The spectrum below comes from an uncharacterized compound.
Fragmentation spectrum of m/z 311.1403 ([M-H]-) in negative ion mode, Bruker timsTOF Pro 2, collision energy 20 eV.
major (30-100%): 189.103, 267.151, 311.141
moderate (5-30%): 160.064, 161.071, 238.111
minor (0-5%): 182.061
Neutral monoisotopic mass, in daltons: 312.1474. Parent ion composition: C18H19N2O3-. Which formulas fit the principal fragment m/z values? 267.151 C17H19N2O-; 189.103 C11H13N2O-; 160.064 C9H8N2O-. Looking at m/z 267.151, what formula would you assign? C17H19N2O-. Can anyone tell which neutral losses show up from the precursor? CO2 (carbon dioxide) to 267.151. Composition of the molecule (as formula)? C18H20N2O3. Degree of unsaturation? 10. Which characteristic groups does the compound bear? carboxylic acid; amide; benzene ring; pyridine. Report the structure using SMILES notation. CCC(c1ccncc1)N(CC)C(=O)c1cccc(C(=O)O)c1.
